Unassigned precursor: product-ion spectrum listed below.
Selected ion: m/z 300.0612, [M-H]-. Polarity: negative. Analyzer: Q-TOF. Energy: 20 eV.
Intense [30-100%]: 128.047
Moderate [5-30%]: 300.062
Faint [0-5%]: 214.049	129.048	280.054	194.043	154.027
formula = C12H10F3N3O3
smiles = CC(NC(=O)Cc1cc(F)c(F)cc1F)c1noc(O)n1
